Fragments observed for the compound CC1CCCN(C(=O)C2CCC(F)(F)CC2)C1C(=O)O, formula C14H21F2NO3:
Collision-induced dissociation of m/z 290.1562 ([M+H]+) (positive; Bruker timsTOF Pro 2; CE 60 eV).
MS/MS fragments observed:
mzs = { 98.0969, 99.0610, 79.0547, 77.0390, 70.0659, 69.0707, 83.0733 };
intensities = { 1000, 483, 456, 260, 138, 25, 22 };
